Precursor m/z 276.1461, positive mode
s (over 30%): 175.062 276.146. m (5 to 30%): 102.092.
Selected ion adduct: [M+H]+. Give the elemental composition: C13H17N5O2. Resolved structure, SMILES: C(=O)(Nc1ccc2nc(C)nn2c1)N1CCCC(O)C1. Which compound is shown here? (3S)-3-hydroxy-N-{2-methyl-[1,2,4]triazolo[1,5-a]pyridin-6-yl}piperidine-1-carboxamide. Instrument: Bruker timsTOF Pro 2. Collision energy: 20 eV. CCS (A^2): 165.9.
